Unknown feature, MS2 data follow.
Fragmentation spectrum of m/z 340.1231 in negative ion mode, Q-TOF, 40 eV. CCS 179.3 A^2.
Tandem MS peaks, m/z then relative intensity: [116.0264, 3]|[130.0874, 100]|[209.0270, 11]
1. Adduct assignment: [M-H]-
2. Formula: C16H23NO5S
3. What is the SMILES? CCS(=O)(=O)c1cccc(CC(=O)NC(CC(C)C)C(=O)O)c1
